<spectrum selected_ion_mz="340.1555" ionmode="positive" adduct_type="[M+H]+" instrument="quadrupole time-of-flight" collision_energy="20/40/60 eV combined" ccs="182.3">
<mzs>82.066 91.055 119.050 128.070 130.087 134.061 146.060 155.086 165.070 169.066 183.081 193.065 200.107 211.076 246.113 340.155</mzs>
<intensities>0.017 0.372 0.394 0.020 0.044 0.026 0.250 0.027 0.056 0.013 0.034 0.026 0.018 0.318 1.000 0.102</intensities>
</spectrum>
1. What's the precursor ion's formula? C20H22NO4+
2. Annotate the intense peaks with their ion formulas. 246.113 C14H16NO3+; 119.050 C8H7O+; 91.055 C7H7+
3. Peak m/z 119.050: C8H7O+
4. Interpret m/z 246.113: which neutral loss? C6H6O
5. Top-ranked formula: C20H21NO4
6. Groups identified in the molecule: carboxylic acid, amide, benzene ring, piperidine
7. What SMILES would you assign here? O=C(O)C1CCN(C(=O)c2ccccc2COc2ccccc2)CC1
